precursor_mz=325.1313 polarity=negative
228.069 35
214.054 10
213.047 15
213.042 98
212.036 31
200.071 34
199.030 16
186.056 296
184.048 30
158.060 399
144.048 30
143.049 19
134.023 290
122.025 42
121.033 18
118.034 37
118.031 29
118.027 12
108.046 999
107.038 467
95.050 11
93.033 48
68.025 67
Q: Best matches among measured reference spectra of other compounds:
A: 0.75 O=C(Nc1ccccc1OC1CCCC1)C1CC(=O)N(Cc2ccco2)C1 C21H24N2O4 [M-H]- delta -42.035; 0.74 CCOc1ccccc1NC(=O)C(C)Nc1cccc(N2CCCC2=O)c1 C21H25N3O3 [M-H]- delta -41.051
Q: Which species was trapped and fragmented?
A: [M-H]-
Q: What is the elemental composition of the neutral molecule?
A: C17H18N4O3
Q: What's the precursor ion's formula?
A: C17H17N4O3-
Q: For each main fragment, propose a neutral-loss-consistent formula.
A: 186.056 C11H8NO2-; 134.023 C7H4NO2-; 108.046 C6H6NO-; 93.033 C6H5O-; 68.025 C2H2N3-
Q: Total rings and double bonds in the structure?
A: 11
Q: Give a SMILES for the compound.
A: Cc1cc(C(=O)Nc2cccc(OCCn3cncn3)c2)c(C)o1
Q: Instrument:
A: Bruker timsTOF Pro 2
Q: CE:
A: 60 eV
Q: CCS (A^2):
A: 181.3
